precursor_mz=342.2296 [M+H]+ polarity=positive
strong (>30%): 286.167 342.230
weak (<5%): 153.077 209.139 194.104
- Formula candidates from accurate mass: C16H28FN5O2 (-1.1 ppm), C19H27N5O (+2.2 ppm), C17H32N3O2P (-2.6 ppm), C18H31NO5 (+6.2 ppm), C13H32ClN5O3 (+8.7 ppm); 17 CHNOPSFCl formulas within 10 ppm
- Formula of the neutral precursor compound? C19H27N5O
- Peak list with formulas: 286.167 C15H20N5O+; 153.077 C6H9N4O+
- Parent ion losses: C4H8 (butene) to 286.167
- Degrees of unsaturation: 9
- Contained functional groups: amide, tertiary amine, benzene ring, piperazine
- Enter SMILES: C(C)(C)(C)n1cnc(C(=O)N2CCN(C)C(Cc3ccccc3)C2)n1
- Which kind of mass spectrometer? Bruker timsTOF Pro 2
- Energy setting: 20 eV
- CCS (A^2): 189.9
